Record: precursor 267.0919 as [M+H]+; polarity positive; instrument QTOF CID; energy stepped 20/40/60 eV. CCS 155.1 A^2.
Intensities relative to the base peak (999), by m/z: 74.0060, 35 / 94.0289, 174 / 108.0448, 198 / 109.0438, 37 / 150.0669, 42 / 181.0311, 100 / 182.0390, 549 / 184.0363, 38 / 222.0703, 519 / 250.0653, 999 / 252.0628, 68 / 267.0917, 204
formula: C11H14N4O2S
smiles: CCC(Sc1nnc(-c2ccco2)n1C)C(N)=O
